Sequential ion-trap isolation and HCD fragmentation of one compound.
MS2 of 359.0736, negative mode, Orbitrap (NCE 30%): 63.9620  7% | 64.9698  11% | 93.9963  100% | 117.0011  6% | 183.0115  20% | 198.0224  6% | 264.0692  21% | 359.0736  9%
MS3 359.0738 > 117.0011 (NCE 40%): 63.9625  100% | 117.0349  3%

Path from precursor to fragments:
C14H19N2O5S2- -(C10H14N2O3S)-> C4H5O2S-
Question: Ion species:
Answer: [M-H]-
Question: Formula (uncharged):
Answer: C14H20N2O5S2
Question: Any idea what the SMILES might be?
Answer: CNS(=O)(=O)C1CCN(S(=O)(=O)c2cccc3c2OCC3)CC1
